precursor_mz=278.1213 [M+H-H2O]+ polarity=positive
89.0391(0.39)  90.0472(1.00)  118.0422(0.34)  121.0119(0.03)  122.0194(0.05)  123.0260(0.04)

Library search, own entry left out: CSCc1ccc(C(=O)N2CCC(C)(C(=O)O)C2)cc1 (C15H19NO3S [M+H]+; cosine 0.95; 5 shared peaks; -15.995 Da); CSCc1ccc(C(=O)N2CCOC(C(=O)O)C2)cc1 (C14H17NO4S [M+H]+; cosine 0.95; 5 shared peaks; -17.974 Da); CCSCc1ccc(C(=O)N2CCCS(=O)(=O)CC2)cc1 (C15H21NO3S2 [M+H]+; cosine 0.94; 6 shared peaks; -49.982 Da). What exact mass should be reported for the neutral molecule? 295.1242. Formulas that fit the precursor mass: C15H21NO3S (+1.3 ppm), C16H14FN5 (+4.3 ppm), C9H22N5O2PS (+4.8 ppm), C11H20F2N3O2P (-5.2 ppm); 22 CHNOPSFCl formulas within 10 ppm. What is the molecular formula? C15H21NO3S. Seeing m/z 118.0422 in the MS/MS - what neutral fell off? C7H14NOS. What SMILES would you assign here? CCSCc1ccc(C(=O)NCC(C)(C)C(=O)O)cc1. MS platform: Bruker timsTOF Pro 2. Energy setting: 60 eV. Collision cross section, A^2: 169.9.
